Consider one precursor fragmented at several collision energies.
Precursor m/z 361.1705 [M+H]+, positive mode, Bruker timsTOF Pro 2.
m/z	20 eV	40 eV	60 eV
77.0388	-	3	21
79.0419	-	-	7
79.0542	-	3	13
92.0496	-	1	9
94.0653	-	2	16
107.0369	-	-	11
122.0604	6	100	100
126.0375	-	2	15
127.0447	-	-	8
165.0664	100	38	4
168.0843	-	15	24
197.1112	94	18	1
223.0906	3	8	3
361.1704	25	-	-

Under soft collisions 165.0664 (C8H9N2O2+) leads; under hard collisions 122.0604 (C7H8NO+) leads.
formula: C18H24N4O2S
smiles: CCc1csc(C2CCCN(C(=O)NCc3cccc(OC)n3)C2)n1
